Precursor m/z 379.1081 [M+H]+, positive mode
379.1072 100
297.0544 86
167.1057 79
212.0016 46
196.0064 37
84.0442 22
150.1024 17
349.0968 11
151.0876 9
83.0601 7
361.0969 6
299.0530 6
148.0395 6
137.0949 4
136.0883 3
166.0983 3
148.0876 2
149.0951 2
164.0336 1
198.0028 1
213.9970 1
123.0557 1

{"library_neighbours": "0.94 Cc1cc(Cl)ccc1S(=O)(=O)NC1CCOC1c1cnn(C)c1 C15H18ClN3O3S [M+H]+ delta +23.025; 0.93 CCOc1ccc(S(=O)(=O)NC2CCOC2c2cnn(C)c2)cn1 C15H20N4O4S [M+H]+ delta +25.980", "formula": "C16H18N4O5S", "groups": "lactam, sulfonamide, benzene ring, pyrazole", "smiles": "Cn1cc(C2OCCC2NS(=O)(=O)c2ccc3c(c2)NC(=O)CO3)cn1", "instrument": "Bruker timsTOF Pro 2", "collision_energy": "20 eV", "ccs": "192.7"}
